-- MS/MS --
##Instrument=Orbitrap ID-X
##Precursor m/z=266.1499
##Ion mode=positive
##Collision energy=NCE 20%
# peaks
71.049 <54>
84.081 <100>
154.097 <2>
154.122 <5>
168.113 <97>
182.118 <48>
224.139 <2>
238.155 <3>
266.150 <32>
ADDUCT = [M+H]+
NEUTRAL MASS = 265.1426
PRECURSOR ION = C13H20N3O3+
FRAGMENTS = 182.118 C10H16NO2+; 168.113 C8H14N3O+; 154.122 C9H16NO+; 84.081 C5H10N+; 71.049 C4H7O+
DIAGNOSTIC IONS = 84.081 = tetrahydropyridinium (piperidine type)
FORMULA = C13H19N3O3
RDBE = 6
GROUPS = amide; piperidine
SMILES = Cc1nc(C2CCCCN2C(=O)C2CCCO2)no1
